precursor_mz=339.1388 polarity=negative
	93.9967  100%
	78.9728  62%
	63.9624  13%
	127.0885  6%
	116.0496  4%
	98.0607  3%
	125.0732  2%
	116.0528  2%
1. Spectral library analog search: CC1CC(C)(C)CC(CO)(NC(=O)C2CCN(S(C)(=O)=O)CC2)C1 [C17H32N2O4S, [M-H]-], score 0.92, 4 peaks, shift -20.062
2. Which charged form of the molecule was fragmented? [M-H]-
3. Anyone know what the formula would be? C16H24N2O4S
4. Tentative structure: COCc1ccccc1CNC(=O)C1CCN(S(C)(=O)=O)CC1
5. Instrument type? Bruker timsTOF Pro 2
6. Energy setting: 60 eV
7. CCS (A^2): 178.6
